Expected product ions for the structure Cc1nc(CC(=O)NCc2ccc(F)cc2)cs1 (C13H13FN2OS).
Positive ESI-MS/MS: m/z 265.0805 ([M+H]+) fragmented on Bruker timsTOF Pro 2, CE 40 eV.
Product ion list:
strong (>30%): 109.045 [C7H6F+]
medium (5-30%): 83.030 112.022
weak (<5%): 70.995 146.053
